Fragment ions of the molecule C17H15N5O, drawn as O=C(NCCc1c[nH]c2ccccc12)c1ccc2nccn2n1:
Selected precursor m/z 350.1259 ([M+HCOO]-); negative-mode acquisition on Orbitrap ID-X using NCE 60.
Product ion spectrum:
major, >30% | 44.9976	118.0404
moderate, 5-30% | 41.9980 [CNO-]	91.0295
